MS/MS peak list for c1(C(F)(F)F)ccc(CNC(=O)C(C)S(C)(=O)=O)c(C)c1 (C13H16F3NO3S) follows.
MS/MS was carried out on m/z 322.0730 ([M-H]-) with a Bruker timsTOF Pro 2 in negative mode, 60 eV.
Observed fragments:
peaks = [(159.0422,39,"C8H6F3-"),(107.0174,302,"C3H7O2S-"),(91.9934,726),(90.9857,39,"C2H3O2S-"),(78.9860,999,"CH3O2S-"),(73.9831,84,"C2H2OS-"),(63.9625,303,"O2S-")]
CCS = 170.2
